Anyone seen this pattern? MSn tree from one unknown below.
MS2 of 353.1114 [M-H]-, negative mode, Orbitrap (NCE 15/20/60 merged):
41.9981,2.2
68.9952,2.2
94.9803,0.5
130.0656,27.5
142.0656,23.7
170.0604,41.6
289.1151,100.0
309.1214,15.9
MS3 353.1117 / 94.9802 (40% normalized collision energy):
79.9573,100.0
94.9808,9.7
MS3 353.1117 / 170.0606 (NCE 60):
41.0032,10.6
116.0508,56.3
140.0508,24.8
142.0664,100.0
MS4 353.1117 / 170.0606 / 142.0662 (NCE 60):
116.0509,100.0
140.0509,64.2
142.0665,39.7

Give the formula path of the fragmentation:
C17H16F3N2O3-, minus C6H8F3NO2 gives C11H8NO-, minus CO gives C10H8N-
Suggest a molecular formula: C17H17F3N2O3. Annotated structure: Cc1cc2ccccc2n1CC(=O)N1CCC(C(=O)O)(C(F)(F)F)C1. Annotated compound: 1-[2-(2-methyl-1H-indol-1-yl)acetyl]-3-(trifluoromethyl)pyrrolidine-3-carboxylic acid.
